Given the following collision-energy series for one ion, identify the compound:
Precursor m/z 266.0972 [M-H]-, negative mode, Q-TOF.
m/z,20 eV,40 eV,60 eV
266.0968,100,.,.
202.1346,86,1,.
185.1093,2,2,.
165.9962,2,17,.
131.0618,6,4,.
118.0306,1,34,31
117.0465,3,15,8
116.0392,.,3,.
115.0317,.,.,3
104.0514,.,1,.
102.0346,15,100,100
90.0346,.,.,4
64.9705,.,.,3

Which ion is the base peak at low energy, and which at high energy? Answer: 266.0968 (C12H16N3O2S-) and 102.0346 (C7H4N-), respectively.
What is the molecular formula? C12H17N3O2S. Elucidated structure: CCCC(N)CNS(=O)(=O)c1ccc(C#N)cc1.
